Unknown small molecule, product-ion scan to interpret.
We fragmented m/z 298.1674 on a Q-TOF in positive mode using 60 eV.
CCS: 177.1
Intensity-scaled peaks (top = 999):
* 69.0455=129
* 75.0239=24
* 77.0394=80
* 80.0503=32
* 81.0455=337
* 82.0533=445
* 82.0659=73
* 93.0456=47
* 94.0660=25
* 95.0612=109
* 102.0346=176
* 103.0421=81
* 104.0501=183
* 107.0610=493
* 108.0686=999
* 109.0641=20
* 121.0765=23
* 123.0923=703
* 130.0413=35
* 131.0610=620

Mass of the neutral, [M+H]+ basis: 298.1674 - 1.0073 = 297.1601 Da
At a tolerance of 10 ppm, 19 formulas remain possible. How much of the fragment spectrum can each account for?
C13H20FN5O2 +0.1 ppm, 99%
C14H24N3O2P -1.6 ppm, 99%
C16H19N5O +3.9 ppm, 99%
Parsimony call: C16H19N5O (+3.9 ppm, RDBE 10) beats C13H20FN5O2, which covers the fragments equally but needs more heteroatom kinds.
Assigned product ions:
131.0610 C8H7N2+, loss of C8H13N3O
123.0923 C7H11N2+, loss of C9H9N3O
108.0686 C6H8N2+, loss of C10H12N3O
107.0610 C6H7N2+, loss of C10H13N3O
82.0533 C4H6N2+, loss of C12H14N3O
Give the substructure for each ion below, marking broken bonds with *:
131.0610 *CNc1ccc(C#N)cc1
123.0923 *C(c1ncc[nH]1)C(C)C
82.0533 *C(*)c1ncc[nH]1
Structure: CC(C)C(NC(=O)CNc1ccc(C#N)cc1)c1ncc[nH]1 (C16H19N5O).
